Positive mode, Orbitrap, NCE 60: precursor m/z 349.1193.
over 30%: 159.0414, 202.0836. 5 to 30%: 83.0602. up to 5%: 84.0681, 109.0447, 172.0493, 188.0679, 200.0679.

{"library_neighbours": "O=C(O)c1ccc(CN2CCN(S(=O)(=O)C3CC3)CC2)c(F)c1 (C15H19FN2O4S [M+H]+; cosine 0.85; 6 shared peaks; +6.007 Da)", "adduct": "[M+H]+", "formula": "C15H19F3N2O2S", "smiles": "O=S(=O)(C1CC1)N1CCN(Cc2cccc(C(F)(F)F)c2)CC1"}
